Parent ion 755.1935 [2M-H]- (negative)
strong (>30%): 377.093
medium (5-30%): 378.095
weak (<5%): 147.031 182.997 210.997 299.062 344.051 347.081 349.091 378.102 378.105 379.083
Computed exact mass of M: 378.0998. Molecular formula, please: C16H18N4O5S. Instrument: Bruker timsTOF Pro 2. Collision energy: 40 eV. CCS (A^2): 256.8.
